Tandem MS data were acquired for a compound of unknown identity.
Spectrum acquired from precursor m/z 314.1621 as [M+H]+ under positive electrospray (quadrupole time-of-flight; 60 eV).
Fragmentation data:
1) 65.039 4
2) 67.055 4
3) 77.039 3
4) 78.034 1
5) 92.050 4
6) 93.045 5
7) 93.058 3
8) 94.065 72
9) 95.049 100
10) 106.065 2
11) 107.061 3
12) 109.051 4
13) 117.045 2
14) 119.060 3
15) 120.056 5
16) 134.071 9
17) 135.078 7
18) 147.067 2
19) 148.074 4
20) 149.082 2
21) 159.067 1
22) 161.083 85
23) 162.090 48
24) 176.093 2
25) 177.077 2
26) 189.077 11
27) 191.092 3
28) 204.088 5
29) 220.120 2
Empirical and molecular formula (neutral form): C16H19N5O2
Inferred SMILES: n12ncnc1nc(C)c(CC(=O)N(C)Cc1ccc(C)o1)c2C
Title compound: 2-{5,7-dimethyl-[1,2,4]triazolo[1,5-a]pyrimidin-6-yl}-N-methyl-N-[(5-methylfuran-2-yl)methyl]acetamide
